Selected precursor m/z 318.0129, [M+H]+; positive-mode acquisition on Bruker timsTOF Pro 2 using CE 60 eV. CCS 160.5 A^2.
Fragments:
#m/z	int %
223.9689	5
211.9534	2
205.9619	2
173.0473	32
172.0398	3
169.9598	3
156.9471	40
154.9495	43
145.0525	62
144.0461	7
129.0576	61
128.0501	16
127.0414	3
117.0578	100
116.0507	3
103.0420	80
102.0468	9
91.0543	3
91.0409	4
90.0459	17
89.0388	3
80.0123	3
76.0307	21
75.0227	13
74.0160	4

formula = C15H12BrNO2
smiles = O=C1C2C3C=CC(C3)C2C(=O)N1c1ccc(Br)cc1
